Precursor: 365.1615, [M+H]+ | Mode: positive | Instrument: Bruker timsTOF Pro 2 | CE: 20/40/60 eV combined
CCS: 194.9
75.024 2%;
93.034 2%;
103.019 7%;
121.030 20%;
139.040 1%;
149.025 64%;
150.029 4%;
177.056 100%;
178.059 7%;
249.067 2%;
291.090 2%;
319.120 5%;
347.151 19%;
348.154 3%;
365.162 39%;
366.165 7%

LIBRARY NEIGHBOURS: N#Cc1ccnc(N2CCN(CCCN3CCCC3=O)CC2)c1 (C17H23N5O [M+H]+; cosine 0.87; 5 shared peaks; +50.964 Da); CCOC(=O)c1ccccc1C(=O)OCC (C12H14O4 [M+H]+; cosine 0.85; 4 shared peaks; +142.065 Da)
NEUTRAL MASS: 364.1535
CANDIDATE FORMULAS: C20H20N4O3 (+1.9 ppm), C16H25FO8 (+2.4 ppm), C18H25N2O4P (-2.7 ppm), C8H20F4N10S (+3.6 ppm); 84 CHNOPSFCl formulas within 10 ppm
FORMULA: C20H20N4O3
SMILES: CCOC(=O)c1ccc(C(=O)Nc2ccccc2-c2nc(CC)n[nH]2)cc1
